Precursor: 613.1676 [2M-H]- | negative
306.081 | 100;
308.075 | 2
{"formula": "C15H17NO4S", "fragments": "306.081 C15H16NO4S-", "instrument": "Bruker timsTOF Pro 2", "collision_energy": "20 eV", "ccs": "228.0"}
